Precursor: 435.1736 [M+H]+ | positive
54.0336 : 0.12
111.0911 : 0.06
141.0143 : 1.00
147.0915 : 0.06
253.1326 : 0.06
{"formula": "C23H20F2N6O", "fragments": "141.0143 C7H3F2O+, 111.0911 C6H11N2+", "rdbe": "16", "smiles": "Cc1nn(-c2ccc(Nc3ccc(NC(=O)c4c(F)cccc4F)cc3)nn2)c(C)c1C", "instrument": "Orbitrap ID-X", "collision_energy": "60% (normalized)"}
